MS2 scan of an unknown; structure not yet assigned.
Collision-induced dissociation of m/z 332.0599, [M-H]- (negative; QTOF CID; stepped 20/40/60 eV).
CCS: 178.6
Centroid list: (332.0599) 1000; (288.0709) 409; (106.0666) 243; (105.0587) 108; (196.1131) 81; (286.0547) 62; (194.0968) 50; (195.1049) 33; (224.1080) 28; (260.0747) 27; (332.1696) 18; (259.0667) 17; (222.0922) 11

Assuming [M-H]-, subtracting the adduct gives 332.0599 + 1.0073 = 333.0672 Da for the neutral.
77 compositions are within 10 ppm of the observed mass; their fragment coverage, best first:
C16H15NO5S +0.2 ppm, 100%
C9H21ClN3O4PS -2.1 ppm, 98%
C7H15ClF2N7O2P -2.9 ppm, 96%
C17H17ClNO2P -4.1 ppm, 96%
C14H17F2NO2S2 +0.9 ppm, 92%
Equal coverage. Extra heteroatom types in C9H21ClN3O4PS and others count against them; C16H15NO5S stands (+0.2 ppm, RDBE 10).
Annotated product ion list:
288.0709 C15H14NO3S-, loss of carbon dioxide (CO2)
286.0547 C15H12NO3S-, loss of formic acid (or H2O + CO) (CH2O2)
106.0666 C7H8N-, loss of C9H6O5S
105.0587 C7H7N-, loss of C9H7O5S
With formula C16H15NO5S, the structure that explains the spectrum is Cc1cc(NS(=O)(=O)c2ccc3c(c2)COC3)ccc1C(=O)O.
